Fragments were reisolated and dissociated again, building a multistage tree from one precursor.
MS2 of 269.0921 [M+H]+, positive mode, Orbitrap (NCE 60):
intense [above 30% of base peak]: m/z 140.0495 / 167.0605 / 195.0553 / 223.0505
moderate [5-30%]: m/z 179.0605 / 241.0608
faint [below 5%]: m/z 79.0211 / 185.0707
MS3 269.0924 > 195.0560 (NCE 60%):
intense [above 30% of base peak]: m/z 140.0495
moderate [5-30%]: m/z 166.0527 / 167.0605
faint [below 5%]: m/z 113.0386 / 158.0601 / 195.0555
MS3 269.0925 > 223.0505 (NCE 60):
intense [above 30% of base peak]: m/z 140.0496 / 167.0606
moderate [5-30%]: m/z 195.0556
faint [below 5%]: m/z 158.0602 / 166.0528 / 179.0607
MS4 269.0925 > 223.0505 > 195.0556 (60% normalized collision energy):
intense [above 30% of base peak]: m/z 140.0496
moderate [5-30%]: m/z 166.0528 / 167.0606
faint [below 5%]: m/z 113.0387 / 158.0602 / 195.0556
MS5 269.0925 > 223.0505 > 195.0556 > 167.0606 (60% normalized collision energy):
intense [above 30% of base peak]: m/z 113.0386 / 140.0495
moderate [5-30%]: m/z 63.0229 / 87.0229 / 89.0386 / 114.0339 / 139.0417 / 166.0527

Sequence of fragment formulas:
C15H13N2O3+ -(C3H6O2)-> C12H7N2O+
C15H13N2O3+ -(C2H6O)-> C13H7N2O2+ -(CO)-> C12H7N2O+ -(CO)-> C11H7N2+
Question: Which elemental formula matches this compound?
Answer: C15H12N2O3
Question: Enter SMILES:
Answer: CCOC(=O)c1c[nH]c2c(ccc3cccnc32)c1=O
